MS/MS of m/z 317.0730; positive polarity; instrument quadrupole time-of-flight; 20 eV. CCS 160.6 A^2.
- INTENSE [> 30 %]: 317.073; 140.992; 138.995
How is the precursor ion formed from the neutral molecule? [M+H]+. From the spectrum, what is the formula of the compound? C13H17ClN2O3S. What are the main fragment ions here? 138.995 C7H4ClO+. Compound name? 1-(2-chlorobenzoyl)-4-methanesulfonyl-1,4-diazepane. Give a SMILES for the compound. CS(=O)(=O)N1CCCN(C(=O)c2ccccc2Cl)CC1.
